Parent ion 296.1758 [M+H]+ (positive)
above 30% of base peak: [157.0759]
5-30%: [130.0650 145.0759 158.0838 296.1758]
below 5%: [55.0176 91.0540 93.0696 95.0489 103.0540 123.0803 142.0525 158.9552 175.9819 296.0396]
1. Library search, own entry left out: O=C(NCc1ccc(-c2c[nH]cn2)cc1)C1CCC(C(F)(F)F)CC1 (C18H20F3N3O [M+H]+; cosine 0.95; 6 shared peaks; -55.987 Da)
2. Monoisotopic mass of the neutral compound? 295.1685
3. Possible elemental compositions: C18H21N3O (+0.2 ppm), C8H19F2N9O (+1.6 ppm), C13H21F4N3 (+4.6 ppm); 6 CHNOPSFCl formulas within 5 ppm
4. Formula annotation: C18H21N3O
5. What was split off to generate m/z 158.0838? C8H12NO
6. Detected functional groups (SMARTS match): amide; benzene ring; imidazole
7. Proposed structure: O=C(NCc1ccc(-c2cnc[nH]2)cc1)C1CC12CCCC2
8. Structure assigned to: N-{[4-(1H-imidazol-4-yl)phenyl]methyl}spiro[2.4]heptane-1-carboxamide
9. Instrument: Orbitrap ID-X
10. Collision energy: NCE 20/30/60 merged
